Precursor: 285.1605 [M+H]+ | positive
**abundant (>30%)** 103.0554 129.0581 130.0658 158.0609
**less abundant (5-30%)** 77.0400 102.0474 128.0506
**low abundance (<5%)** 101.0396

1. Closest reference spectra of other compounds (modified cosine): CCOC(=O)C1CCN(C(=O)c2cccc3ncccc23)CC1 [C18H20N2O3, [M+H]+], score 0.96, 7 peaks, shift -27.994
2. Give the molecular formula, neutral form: C17H20N2O2
3. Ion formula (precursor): C17H21N2O2+
4. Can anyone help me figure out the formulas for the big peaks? 158.0609 C10H8NO+; 130.0658 C9H8N+; 129.0581 C9H7N+
5. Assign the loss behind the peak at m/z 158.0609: C7H13NO
6. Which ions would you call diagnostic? 77.0400 = phenyl
7. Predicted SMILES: CC1CC(CO)CCN1C(=O)c1cccc2ncccc12
8. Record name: [(2S,4S)-2-methyl-1-(quinoline-5-carbonyl)piperidin-4-yl]methanol
9. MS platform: Bruker timsTOF Pro 2
10. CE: 60 eV
11. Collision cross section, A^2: 171.3
